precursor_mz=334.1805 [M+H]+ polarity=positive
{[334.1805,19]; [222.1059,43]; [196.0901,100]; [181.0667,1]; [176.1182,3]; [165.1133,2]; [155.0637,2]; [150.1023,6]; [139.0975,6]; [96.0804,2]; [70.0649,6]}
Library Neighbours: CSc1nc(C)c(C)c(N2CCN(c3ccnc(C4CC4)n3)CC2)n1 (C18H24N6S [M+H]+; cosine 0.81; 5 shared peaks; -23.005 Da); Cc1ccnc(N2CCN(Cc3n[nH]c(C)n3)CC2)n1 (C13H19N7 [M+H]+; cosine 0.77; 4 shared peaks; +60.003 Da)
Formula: C15H23N7S
Groups: tertiary amine; thioether; piperazine; pyrimidine
Smiles: CCc1cc(N2CCN(CCn3nccn3)CC2)nc(SC)n1
Instrument: Orbitrap ID-X
Collision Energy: NCE 45
